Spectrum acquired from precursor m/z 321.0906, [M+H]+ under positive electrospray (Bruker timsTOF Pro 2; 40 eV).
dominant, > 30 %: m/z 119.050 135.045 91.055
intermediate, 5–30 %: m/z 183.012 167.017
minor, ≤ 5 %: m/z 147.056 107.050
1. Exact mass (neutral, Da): 320.0831
2. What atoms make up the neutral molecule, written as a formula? C15H16N2O4S
3. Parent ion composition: C15H17N2O4S+
4. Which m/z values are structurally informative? 91.055 = benzyl/tropylium
5. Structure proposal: Cc1noc(C2CC2)c1NS(=O)(=O)c1ccc2c(c1)CCO2
